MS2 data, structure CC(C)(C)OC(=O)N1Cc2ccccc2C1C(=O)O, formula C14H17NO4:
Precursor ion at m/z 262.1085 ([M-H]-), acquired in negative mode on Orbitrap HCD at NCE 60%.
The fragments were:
STRONG, > 30 % | 57.034 [C3H5O-]; 116.050 [C8H6N-]
MEDIUM, 5–30 % | 73.065
